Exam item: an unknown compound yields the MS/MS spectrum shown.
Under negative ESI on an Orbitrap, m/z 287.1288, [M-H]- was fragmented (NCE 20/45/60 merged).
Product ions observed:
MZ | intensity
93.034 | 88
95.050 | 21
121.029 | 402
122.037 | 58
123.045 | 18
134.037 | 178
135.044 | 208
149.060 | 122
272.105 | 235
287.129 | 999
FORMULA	C17H20O4
SMILES	C(O)(CCc1ccc(OC)c(OC)c1)c1cccc(O)c1
NAME	(R)-3-(3-(3,4-DIMETHOXYPHENYL)-1-HYDROXYPROPYL)PHENOL
